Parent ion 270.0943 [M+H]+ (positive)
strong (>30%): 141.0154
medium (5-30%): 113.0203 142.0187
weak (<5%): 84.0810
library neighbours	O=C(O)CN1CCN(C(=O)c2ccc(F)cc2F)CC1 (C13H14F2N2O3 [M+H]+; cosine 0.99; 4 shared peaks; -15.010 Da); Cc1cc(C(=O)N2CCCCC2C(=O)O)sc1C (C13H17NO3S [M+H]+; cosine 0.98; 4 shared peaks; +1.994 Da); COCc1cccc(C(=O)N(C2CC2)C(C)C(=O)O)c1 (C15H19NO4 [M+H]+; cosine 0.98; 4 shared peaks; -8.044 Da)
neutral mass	269.0863
formula	C13H13F2NO3
smiles	O=C(O)C1(C)CCCN1C(=O)c1ccc(F)cc1F
instrument	Bruker timsTOF Pro 2
collision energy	40 eV
ccs	151.1
